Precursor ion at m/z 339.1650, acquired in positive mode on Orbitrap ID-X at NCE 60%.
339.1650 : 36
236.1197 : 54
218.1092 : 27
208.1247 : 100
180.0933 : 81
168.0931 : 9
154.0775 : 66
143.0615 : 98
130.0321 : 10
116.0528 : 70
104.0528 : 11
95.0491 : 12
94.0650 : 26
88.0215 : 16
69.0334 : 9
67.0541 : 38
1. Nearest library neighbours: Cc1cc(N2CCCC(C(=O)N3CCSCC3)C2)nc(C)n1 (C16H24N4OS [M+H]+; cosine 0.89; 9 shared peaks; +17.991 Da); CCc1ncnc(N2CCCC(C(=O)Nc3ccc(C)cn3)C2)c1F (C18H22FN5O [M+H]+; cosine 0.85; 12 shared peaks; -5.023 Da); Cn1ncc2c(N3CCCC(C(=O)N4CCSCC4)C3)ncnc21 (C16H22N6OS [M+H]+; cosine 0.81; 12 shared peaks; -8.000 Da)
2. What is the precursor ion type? [M+H]+
3. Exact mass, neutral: 338.1577
4. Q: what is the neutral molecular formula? C16H23FN4OS
5. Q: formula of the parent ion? C16H24FN4OS+
6. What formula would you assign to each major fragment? 208.1247 C11H15FN3+, 180.0933 C9H11FN3+, 116.0528 C5H10NS+
7. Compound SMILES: CCc1ncnc(N2CCCC(C(=O)N3CCSCC3)C2)c1F
